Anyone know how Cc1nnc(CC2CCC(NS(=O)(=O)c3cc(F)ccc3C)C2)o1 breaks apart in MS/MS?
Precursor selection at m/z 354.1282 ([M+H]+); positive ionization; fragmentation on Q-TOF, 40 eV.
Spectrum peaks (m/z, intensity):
67.0543 (7), 81.0704 (5), 99.0558 (87), 109.0452 (15), 111.0557 (5), 150.0668 (4), 152.0807 (4), 165.1030 (100)
Ion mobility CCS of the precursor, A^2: 177.4
